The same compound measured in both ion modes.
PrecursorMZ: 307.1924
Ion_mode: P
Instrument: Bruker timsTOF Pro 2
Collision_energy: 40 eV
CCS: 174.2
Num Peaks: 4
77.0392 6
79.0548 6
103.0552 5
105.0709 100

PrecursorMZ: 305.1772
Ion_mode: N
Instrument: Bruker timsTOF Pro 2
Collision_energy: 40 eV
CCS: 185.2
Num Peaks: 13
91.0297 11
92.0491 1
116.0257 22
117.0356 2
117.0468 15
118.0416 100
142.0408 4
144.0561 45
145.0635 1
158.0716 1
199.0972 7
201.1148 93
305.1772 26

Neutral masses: 306.1851 from 307.1924 as [M+H]+; 306.1845 from 305.1772 as [M-H]-.
Give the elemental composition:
C19H22N4
Note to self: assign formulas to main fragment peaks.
from the [M+H]+ precursor, 105.0709 C8H9+; 103.0552 C8H7+; 79.0548 C6H7+; 77.0392 C6H5+
Molecular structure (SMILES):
Cc1ccccc1CN1CCC(Nc2ccc(C#N)cn2)CC1
